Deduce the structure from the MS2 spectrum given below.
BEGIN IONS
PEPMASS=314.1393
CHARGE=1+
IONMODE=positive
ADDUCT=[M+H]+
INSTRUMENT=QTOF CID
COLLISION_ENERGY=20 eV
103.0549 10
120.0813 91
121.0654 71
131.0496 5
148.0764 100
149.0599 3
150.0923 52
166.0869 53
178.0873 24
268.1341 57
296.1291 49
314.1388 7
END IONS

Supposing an [M+H]+ ion, M works out to 314.1393 - 1.0073 = 313.1320 Da.
Considering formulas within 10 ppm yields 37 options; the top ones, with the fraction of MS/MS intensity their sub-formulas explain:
C11H19N7O2S -0.2 ppm, 100%
C15H20FNO5 -1.7 ppm, 100%
C18H19NO4 +2.0 ppm, 100%
Tied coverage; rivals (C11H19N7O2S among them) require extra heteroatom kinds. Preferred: C18H19NO4, +2.0 ppm, RDBE 10.
Main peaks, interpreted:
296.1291 C18H18NO3+, loss of water (H2O)
268.1341 C17H18NO2+, loss of formic acid (or H2O + CO) (CH2O2)
166.0869 C9H12NO2+, loss of C9H8O2
150.0923 C9H12NO+, loss of C9H8O3
148.0764 C9H10NO+, loss of C9H10O3
121.0654 C8H9O+, loss of C10H11NO3; methoxybenzyl
120.0813 C8H10N+, loss of C10H10O4
These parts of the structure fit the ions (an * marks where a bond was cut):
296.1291 *C(=O)C(CNC(=O)Cc1ccc(OC)cc1)c1ccccc1
268.1341 *C(CNC(=O)Cc1ccc(OC)cc1)c1ccccc1
121.0654 *Cc1ccc(OC)cc1
120.0813 *NCC(*)c1ccccc1
ID: COc1ccc(CC(=O)NCC(C(=O)O)c2ccccc2)cc1  FORMULA: C18H19NO4
